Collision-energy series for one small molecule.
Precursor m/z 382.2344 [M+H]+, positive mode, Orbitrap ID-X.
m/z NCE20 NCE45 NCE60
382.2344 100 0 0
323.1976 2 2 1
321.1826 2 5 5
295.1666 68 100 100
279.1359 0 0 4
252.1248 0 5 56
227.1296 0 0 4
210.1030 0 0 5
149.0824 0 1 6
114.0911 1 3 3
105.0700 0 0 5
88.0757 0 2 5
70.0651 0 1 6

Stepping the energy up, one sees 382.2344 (C20H28N7O+) lose its lead to 295.1666 (C16H19N6+).
Question: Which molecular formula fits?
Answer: C20H27N7O
Question: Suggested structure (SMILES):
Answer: Cc1ccc(Nc2nc(N3CCN(CCO)CC3)nc3c2cnn3C)cc1C
